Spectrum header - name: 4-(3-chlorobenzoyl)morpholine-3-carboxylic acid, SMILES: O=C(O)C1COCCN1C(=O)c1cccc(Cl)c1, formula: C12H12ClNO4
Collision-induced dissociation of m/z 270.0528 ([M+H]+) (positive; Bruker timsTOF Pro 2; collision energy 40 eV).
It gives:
Small peaks (below 5%): 74.015	86.061
Mid-size peaks (5-30%): 75.023
Big peaks (above 30% of base peak): 111.001	138.996
Collision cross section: 156.8
